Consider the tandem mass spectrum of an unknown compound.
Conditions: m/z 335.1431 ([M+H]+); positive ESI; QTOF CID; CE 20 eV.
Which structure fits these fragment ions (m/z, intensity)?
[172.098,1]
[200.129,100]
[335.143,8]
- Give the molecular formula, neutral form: C17H22N2O3S
- Connectivity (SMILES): CCOC(=O)C(C)(O)CN1CCCC1c1nc2ccccc2s1
